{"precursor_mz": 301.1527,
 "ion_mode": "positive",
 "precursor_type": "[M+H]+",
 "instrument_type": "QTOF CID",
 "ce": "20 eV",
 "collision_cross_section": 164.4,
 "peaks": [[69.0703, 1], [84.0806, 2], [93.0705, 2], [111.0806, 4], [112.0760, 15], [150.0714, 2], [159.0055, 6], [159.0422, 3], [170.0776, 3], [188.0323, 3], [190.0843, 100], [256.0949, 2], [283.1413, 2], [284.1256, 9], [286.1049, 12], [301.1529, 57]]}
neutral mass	300.1449
precursor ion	C15H20F3N2O+
fragments	284.1256 C15H17F3NO+, 190.0843 C9H11F3N+, 159.0422 C8H6F3+, 112.0760 C6H10NO+, 111.0806 C7H11O+
neutral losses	H3N (ammonia) to 284.1256
formula	C15H19F3N2O
rdbe	6
groups	amide, primary amine, benzene ring, trifluoromethyl
smiles	c1ccc(C(F)(F)F)c(CN(C)C(=O)C2CCCC2N)c1
